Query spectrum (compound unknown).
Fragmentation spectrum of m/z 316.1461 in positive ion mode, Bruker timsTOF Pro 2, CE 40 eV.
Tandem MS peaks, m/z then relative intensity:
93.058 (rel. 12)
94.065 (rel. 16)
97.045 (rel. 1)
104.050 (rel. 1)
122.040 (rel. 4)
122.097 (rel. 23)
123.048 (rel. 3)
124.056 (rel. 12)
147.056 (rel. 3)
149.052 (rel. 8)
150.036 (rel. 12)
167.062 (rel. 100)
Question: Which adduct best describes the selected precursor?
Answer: [M+H]+
Question: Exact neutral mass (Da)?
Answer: 315.1383
Question: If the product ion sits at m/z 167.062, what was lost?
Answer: C9H11NO
Question: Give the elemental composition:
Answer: C17H18FN3O2
Question: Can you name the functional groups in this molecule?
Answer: amide; aniline nitrogen; benzene ring; aryl fluoride
Question: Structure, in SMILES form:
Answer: CCN(C(=O)CNc1ccc(F)c(C(N)=O)c1)c1ccccc1
